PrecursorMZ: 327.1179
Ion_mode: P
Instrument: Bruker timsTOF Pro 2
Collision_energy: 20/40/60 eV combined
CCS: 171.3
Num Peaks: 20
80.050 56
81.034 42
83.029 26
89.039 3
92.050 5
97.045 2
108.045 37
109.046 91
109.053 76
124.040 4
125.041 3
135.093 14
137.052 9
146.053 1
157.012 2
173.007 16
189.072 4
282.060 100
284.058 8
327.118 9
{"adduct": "[M+H]+", "neutral_mass": "326.1100", "fragments": "282.060 C13H13FNO3S+; 173.007 C7H6FO2S+; 109.046 C7H6F+; 81.034 C5H5O+; 80.050 C5H6N+", "diagnostic_ions": "109.046 = fluorobenzyl", "formula": "C15H19FN2O3S", "smiles": "Cc1ccc(F)c(S(=O)(=O)NCC(c2ccco2)N(C)C)c1", "name": "N-[2-(dimethylamino)-2-(furan-2-yl)ethyl]-2-fluoro-5-methylbenzene-1-sulfonamide"}
